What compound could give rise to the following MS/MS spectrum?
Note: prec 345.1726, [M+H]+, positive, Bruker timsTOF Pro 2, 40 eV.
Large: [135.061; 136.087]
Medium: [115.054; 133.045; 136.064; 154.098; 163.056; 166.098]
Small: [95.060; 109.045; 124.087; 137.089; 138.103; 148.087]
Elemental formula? C18H21FN4O2. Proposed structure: Cc1nnc(C2OCCC2CNC(=O)C2(c3ccccc3F)CC2)[nH]1. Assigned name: 1-(2-fluorophenyl)-N-{[(2S,3S)-2-(5-methyl-4H-1,2,4-triazol-3-yl)oxolan-3-yl]methyl}cyclopropane-1-carboxamide.
